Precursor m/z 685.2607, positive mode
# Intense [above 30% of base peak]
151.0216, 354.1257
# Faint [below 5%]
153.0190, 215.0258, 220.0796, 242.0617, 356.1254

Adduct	[2M+Na]+
Formula	C17H21N3O2S
Fragments	151.0216 C8H7OS+
Smiles	c12cc(C(=O)N3CCCC3c3noc(C(C)C)n3)sc1CCC2
Instrument	Bruker timsTOF Pro 2
Collision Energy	60 eV
Ccs	256.8
